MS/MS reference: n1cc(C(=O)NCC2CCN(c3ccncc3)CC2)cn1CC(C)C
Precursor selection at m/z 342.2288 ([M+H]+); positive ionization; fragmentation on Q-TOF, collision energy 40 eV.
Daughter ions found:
peak_mz|RA|assignment
95.025|0.49|C4H3N2O+
108.069|0.02|C6H8N2+
151.087|1.00|C8H11N2O+
175.124|0.06|C11H15N2+
192.150|0.02|C11H18N3+
286.167|0.04|C15H20N5O+
298.168|0.02|C16H20N5O+
342.230|0.49|C19H28N5O+
Collision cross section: 197.0
